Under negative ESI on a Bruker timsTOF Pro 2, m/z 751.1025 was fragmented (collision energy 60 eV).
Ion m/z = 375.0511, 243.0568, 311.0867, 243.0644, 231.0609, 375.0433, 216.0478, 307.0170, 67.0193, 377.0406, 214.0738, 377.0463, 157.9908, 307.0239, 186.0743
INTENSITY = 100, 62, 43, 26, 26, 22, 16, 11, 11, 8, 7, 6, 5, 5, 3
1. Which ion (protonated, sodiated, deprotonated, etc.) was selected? [2M-H]-
2. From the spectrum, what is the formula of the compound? C17H16N2O4S2
3. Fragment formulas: 157.9908 C5H4NO3S-; 67.0193 C4H3O-
4. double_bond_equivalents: 11
5. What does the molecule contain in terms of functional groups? amide, sulfonamide, benzene ring, furan, thiophene
6. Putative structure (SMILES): O=C(NCc1cccs1)c1ccc(S(=O)(=O)NCc2ccco2)cc1
7. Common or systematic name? 4-{[(furan-2-yl)methyl]sulfamoyl}-N-[(thiophen-2-yl)methyl]benzamide
